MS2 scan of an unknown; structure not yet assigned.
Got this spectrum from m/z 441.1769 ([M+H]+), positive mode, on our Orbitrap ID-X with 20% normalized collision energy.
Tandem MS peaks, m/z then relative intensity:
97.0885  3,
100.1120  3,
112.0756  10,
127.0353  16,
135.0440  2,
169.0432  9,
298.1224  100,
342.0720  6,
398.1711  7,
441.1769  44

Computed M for [M+H]+: 441.1769 - 1.0073 = 440.1696
Accurate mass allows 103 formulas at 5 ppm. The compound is C20H26F2N4O3S (+0.6 ppm, 9 rings plus double bonds).
Sub-formulas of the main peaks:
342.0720 C14H14F2N3O3S+, loss of C6H13N
298.1224 C13H20N3O3S+, loss of C7H7F2N
127.0353 C7H5F2+, loss of C13H22N4O3S
97.0885 C6H11N+, loss of C14H16F2N3O3S
Answer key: N-[(2,4-DIFLUOROPHENYL)METHYL]-3-[(4-METHYLPIPERIDIN-1-YL)SULFONYL]-1-PROPYL-1H-PYRAZOLE-4-CARBOXAMIDE (C20H26F2N4O3S); SMILES CCCn1cc(C(=O)NCc2ccc(F)cc2F)c(S(=O)(=O)N2CCC(C)CC2)n1
